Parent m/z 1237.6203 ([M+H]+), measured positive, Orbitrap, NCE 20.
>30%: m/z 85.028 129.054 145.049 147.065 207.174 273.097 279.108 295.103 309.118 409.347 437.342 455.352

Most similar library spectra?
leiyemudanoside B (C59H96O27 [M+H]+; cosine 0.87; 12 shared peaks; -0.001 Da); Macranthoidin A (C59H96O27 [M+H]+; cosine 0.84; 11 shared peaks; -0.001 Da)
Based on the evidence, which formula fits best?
C59H96O27
Calc. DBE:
12
Elucidated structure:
CC1OC(OCC2OC(OCC3OC(OC(=O)C45CCC(C)(C)CC4C4=CCC6C7(C)CCC(OC8OCC(O)C(O)C8OC8OC(CO)C(O)C(O)C8O)C(C)(CO)C7CCC6(C)C4(C)CC5)C(O)C(O)C3O)C(O)C(O)C2O)C(O)C(O)C1O
Identity:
Cauloside F
Top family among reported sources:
Ranunculaceae
